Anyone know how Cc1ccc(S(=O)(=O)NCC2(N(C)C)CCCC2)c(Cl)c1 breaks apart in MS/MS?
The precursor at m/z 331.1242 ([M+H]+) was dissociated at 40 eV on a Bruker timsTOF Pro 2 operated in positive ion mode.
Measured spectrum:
79.055:9 (C6H7+)
81.070:18 (C6H9+)
96.082:9 (C6H10N+)
125.016:97
141.011:31
153.022:24
188.978:100 (C7H6ClO2S+)
CCS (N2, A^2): 174.1
